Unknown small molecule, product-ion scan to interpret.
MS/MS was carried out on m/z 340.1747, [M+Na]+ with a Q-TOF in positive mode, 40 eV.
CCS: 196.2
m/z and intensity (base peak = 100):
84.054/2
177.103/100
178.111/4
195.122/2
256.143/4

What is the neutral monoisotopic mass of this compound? 317.1852. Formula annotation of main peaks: 256.143 C13H19N3NaO+; 177.103 C10H13N2O+. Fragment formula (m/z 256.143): C13H19N3NaO+. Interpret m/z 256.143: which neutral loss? C3H4N2O. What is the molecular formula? C16H23N5O2. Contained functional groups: amide, pyrazole. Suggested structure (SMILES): c1c(C(=O)NC(C)(C)c2noc(C)n2)n[nH]c1C1CCCCC1. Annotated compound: 3-cyclohexyl-N-[2-(5-methyl-1,2,4-oxadiazol-3-yl)propan-2-yl]-1H-pyrazole-5-carboxamide.
